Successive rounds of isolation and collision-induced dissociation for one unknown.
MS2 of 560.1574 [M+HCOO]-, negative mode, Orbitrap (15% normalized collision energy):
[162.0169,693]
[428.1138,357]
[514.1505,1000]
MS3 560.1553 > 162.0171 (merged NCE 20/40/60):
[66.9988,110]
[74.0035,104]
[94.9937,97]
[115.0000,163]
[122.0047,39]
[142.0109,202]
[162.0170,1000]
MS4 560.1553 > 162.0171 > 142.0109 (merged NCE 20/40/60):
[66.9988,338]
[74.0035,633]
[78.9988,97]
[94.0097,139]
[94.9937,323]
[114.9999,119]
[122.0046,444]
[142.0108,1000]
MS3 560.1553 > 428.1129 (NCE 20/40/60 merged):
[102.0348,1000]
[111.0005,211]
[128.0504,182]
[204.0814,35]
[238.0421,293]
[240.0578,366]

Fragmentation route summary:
C28H26ClF3N3O4- -(C22H23ClN2O3)-> C6H3F3NO- -(FH)-> C6H2F2NO-
{"formula": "C27H25ClF3N3O2", "class": "Phenylpropanoids and polyketides / Stilbenes", "smiles": "CC(NC(=O)C(C)(C)Oc1ccc(C(F)(F)F)cn1)C(Cc1ccc(Cl)cc1)c1cccc(C#N)c1"}
